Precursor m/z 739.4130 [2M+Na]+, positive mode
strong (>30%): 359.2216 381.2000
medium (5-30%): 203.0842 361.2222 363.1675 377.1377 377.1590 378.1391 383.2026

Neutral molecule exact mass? 358.2117. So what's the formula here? C18H26N6O2. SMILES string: C1CCC(n2cc(C)c(NC(=O)N3CCC(c4nc(C)no4)C3)n2)CC1. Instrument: Bruker timsTOF Pro 2. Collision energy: stepped 20/40/60 eV. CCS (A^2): 268.0.
